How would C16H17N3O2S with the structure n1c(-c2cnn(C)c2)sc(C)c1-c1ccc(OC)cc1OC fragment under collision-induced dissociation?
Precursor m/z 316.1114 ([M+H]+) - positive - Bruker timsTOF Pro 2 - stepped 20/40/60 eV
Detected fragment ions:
108.056	7
125.017	18
151.022	18
161.060	4
163.022	10
178.045	15
179.017	22
194.040	30
209.064	14
268.109	7
301.089	7
316.112	100
